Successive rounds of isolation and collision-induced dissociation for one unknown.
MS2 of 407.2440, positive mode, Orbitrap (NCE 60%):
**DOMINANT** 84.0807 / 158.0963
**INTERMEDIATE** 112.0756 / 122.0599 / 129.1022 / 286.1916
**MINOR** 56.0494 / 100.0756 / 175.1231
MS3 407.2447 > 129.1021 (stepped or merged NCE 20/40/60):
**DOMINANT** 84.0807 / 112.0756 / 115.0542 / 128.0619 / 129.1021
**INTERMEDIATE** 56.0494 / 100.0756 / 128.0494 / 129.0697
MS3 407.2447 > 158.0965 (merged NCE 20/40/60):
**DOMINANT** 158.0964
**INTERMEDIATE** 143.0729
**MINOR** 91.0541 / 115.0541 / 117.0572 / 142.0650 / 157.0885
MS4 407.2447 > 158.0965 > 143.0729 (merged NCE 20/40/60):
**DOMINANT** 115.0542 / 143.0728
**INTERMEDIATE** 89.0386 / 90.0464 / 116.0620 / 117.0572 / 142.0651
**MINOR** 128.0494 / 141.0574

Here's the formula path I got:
C24H31N4O2+ -(C18H18N2O)-> C6H13N2O+
C24H31N4O2+ -(C13H19N3O2)-> C11H12N+ -(CH3)-> C10H9N+
What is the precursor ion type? [M+H]+. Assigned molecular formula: C24H30N4O2. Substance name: 1-(3,5-DIMETHYL-1H-PYRROLE-2-CARBONYL)-N-[2-(5-METHYL-1H-INDOL-3-YL)ETHYL]PIPERIDINE-3-CARBOXAMIDE. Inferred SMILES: C1CCC(C(=O)NCCc2c[nH]c3ccc(C)cc23)CN1C(=O)c1[nH]c(C)cc1C.
